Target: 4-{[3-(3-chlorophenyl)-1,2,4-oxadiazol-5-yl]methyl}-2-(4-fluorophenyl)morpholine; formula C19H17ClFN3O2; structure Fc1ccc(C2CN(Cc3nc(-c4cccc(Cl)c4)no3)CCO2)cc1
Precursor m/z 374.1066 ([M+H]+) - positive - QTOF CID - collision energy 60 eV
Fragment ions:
- intense: 103.055 [C8H7+] 109.045 [C7H6F+] 123.061 [C8H8F+] 135.048 [C8H6FN+] 136.056 [C8H7FN+] 148.057 [C9H7FN+] 164.087 [C10H11FN+]
- moderate: 127.055 [C10H7+] 135.061 [C9H8F+] 146.052 [C10H7F+] 147.061 [C10H8F+] 194.098 [C11H13FNO+]
